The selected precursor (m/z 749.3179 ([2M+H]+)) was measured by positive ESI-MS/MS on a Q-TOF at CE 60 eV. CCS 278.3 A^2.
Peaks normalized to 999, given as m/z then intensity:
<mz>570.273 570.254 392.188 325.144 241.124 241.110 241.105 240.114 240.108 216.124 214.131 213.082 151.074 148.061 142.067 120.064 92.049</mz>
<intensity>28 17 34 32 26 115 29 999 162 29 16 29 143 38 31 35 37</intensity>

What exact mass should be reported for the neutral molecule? 374.1543. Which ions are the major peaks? 325.144 C21H17N4+. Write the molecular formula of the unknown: C22H19FN4O. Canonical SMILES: c1cc(CNC(=O)c2cc(-c3ccccc3)nc3c2c(C)nn3C)ccc1F. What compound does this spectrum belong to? N-[(4-fluorophenyl)methyl]-1,3-dimethyl-6-phenyl-1H-pyrazolo[3,4-b]pyridine-4-carboxamide.
